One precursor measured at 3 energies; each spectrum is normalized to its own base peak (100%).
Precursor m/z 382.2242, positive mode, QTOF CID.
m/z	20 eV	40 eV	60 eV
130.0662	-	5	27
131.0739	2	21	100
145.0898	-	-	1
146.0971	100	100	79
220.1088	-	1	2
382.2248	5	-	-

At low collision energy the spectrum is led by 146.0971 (C10H12N+); at high energy, 131.0739 (C9H9N+) takes over.
- Identify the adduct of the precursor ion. [M+H]+
- Formula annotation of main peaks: 146.0971 C10H12N+, 131.0739 C9H9N+, 130.0662 C9H8N+
- Elemental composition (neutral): C21H27N5O2
- Top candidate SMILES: CC1(C)Nc2ccccc2C1NC(=O)c1cc2n(n1)CC1(CCNCC1)OC2
